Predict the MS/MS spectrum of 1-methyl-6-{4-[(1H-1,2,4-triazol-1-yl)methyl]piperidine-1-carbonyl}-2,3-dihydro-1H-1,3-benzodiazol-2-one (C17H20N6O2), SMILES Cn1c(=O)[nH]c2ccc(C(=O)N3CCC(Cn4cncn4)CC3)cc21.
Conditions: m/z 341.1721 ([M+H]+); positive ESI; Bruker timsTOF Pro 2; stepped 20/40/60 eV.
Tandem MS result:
92.050; 4 <C6H6N+> | 119.061; 14 <C7H7N2+> | 147.056; 34 <C8H7N2O+> | 175.051; 100 <C9H7N2O2+>
CCS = 186.8
